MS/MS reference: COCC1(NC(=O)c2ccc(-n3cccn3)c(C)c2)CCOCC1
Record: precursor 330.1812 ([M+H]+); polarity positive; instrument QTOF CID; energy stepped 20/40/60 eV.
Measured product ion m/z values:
(89.039,0.05) <C7H5+>
(97.065,0.14) <C6H9O+>
(103.055,0.03) <C8H7+>
(117.057,0.03) <C8H7N+>
(128.062,0.02)
(130.066,0.15)
(132.081,0.02)
(142.053,0.04) <C9H6N2+>
(156.069,0.04) <C10H8N2+>
(157.077,0.13) <C10H9N2+>
(159.092,0.11) <C10H11N2+>
(185.072,1.00) <C11H9N2O+>
(202.098,0.38) <C11H12N3O+>
(298.156,0.14) <C17H20N3O2+>
(330.183,0.10) <C18H24N3O3+>
CCS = 182.5
